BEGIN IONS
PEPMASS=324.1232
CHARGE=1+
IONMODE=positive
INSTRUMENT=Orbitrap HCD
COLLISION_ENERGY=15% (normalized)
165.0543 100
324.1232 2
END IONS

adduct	[M+H]+
candidate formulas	C19H17NO4 (+0.5 ppm), C7H17F4N7OS (+2.4 ppm), C7H20F3N7S2 (-4.5 ppm), C14H26ClNOS2 (+4.6 ppm); 23 CHNOPSFCl formulas within 5 ppm
formula	C19H17NO4
precursor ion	C19H18NO4+
name	GNF-Pf-1456
smiles	COc1cccc(OC)c1C(=O)Oc1cccc2ccc(C)nc12
